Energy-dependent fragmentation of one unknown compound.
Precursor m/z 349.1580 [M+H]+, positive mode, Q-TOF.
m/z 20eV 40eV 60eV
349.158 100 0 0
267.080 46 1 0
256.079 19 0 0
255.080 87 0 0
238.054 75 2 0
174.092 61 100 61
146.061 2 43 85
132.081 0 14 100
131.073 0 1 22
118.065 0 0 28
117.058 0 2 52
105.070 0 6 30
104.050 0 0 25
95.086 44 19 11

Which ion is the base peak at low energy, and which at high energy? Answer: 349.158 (C18H25N2O3S+) and 132.081 (C9H10N+), respectively.
1. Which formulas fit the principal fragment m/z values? 267.080 C12H15N2O3S+; 256.079 C15H14NOS+; 255.080 C11H15N2O3S+; 238.054 C11H12NO3S+; 174.092 C11H12NO+; 146.061 C9H8NO+; 132.081 C9H10N+; 131.073 C9H9N+
2. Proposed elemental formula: C18H24N2O3S
3. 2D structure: CC(=O)N1CCCc2ccc(S(=O)(=O)NCC3CC=CCC3)cc21
4. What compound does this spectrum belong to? 1-acetyl-N-[(cyclohex-3-en-1-yl)methyl]-1,2,3,4-tetrahydroquinoline-7-sulfonamide
